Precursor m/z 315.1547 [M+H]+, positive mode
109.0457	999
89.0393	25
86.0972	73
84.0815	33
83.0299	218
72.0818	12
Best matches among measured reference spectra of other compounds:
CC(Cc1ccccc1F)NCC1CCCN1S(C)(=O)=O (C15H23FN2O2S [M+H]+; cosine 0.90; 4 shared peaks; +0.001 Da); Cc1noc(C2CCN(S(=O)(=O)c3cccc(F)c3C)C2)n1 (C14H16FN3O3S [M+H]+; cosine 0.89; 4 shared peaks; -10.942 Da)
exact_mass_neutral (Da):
314.1464
Determine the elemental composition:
C15H23FN2O2S
Exercise: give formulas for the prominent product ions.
109.0457 C7H6F+; 86.0972 C5H12N+; 84.0815 C5H10N+
What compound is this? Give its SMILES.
CCN1CCCN(S(=O)(=O)Cc2cccc(F)c2)C(C)C1
Instrument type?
Bruker timsTOF Pro 2
Collision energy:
60 eV
